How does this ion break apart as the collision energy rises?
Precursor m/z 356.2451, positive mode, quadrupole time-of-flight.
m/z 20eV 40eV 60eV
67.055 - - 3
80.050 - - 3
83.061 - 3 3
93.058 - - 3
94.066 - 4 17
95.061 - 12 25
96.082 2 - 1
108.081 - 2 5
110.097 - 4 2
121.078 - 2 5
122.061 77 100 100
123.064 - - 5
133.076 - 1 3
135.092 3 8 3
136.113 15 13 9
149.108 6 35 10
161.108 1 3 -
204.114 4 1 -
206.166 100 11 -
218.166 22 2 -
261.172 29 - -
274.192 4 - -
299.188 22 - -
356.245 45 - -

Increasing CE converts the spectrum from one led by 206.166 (C12H20N3+) to one led by 122.061 (C7H8NO+).
Q: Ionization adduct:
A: [M+H]+
Q: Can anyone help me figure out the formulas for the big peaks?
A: 299.188 C17H23N4O+, 261.172 C14H21N4O+, 218.166 C13H20N3+, 206.166 C12H20N3+, 149.108 C9H13N2+, 136.113 C9H14N+, 122.061 C7H8NO+, 95.061 C5H7N2+
Q: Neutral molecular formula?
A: C20H29N5O
Q: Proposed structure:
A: Cc1ccc(C(=O)NCC2CCCN(C3CC3)C2c2ccnn2C)n1C
